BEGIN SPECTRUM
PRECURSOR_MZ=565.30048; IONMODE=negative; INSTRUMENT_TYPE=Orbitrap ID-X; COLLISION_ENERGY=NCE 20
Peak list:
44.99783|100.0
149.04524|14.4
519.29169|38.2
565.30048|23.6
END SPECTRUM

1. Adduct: [M+HCOO]-
2. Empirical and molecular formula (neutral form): C29H44O8
3. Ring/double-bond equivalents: 8
4. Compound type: Steroids and steroid derivatives / Steroid lactones
5. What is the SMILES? CC1OC(OC2CCC3(C)C(CCC4C3CCC3(C)C(C5=CC(=O)OC5)CCC43O)C2)C(O)C(O)C1O
6. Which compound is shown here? Evomonoside
7. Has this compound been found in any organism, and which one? Erysimum marshallii, Thevetia peruviana, among others
